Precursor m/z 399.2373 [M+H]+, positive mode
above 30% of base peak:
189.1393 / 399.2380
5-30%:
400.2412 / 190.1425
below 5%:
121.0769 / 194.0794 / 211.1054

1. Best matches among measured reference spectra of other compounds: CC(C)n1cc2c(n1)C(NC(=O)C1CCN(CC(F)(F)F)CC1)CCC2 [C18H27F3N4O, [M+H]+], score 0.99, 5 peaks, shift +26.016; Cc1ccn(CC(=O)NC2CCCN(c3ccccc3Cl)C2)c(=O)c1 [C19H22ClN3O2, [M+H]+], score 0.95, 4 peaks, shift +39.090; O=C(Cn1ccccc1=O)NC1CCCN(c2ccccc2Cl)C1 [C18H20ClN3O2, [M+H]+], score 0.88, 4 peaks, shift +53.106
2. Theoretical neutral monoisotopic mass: 398.2293
3. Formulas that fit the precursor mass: C20H29F3N4O (+1.7 ppm), C17H31ClN8O (-2.3 ppm), C17H30N6O5 (+5.7 ppm), C21H35ClN2O3 (-9.0 ppm); 59 CHNOPSFCl formulas within 10 ppm
4. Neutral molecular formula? C20H29F3N4O
5. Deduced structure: O=C(NC1CCCc2cn(C3CCCC3)nc21)C1CCN(CC(F)(F)F)CC1
6. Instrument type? Bruker timsTOF Pro 2
7. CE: 20 eV
8. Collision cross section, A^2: 196.8
